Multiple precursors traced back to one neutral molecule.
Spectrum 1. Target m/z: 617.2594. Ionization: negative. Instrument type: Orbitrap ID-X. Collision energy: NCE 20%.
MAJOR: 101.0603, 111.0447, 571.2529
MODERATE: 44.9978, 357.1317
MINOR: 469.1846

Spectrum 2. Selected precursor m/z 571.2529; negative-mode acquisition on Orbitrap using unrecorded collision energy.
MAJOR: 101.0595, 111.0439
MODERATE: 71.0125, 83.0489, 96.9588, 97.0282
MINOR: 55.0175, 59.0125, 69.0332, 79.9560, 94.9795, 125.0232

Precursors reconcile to 572.2612 from 617.2594 as [M+HCOO]-, 572.2602 from 571.2529 as [M-H]-.
Proposed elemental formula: C31H40O10
Main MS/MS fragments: from the [M-H]- precursor, 111.0439 C6H7O2-; 101.0595 C5H9O2-; 97.0282 C5H5O2-; 83.0489 C5H7O-; 71.0125 C3H3O2-
To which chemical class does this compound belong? Triterpenoids
Which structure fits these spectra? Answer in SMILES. CCC(C)C(=O)OC1CC(O)C23C4OCC5(C(O)CC2C1(C)C(O)O4)C3C(=O)CC1(C)C(c2ccoc2)CC2OC215
